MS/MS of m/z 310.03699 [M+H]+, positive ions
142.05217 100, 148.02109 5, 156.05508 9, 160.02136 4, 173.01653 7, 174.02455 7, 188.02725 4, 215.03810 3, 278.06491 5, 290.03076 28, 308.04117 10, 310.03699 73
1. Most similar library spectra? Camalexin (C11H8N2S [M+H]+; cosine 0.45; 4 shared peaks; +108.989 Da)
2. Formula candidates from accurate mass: C11H9Cl2N7 (+0.2 ppm), C12H6F3N5S (+0.4 ppm), C8H11F4NO5S (+1.0 ppm); 35 CHNOPSFCl formulas within 5 ppm
3. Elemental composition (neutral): C12H6F3N5S
4. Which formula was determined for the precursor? C12H7F3N5S+
5. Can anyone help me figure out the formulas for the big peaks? 290.03076 C12H6F2N5S+
6. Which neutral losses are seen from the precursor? FH (hydrogen fluoride) to 290.03076
7. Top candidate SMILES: FC(F)(F)c1nnc2sc(-c3c[nH]c4ccccc34)nn12
8. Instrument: Orbitrap ID-X
9. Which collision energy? NCE 30
